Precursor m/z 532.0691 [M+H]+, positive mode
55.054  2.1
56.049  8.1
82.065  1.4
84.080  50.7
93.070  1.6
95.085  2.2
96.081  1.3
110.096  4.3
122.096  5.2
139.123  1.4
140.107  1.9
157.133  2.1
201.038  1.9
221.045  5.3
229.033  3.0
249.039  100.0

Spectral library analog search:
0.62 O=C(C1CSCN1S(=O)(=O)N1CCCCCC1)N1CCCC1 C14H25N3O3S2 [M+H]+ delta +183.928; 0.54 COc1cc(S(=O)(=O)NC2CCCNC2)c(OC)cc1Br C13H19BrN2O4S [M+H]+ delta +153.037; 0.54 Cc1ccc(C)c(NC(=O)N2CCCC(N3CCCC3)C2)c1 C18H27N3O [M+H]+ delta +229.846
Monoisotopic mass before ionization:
531.0631
Which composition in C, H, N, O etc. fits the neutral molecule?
C21H21F3IN3O2
Which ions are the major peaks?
249.039 C13H6F3NO+, 84.080 C5H10N+, 56.049 C3H6N+
Into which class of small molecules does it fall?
Benzoic acids and derivatives
Groups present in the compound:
amide, alcohol, secondary amine, aniline nitrogen, benzene ring, piperidine, aryl fluoride
What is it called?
Cobimetinib
Assigned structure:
O=C(c1ccc(F)c(F)c1Nc1ccc(I)cc1F)N1CC(O)(C2CCCCN2)C1
Instrument:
Orbitrap ID-X
Which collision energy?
NCE 60%
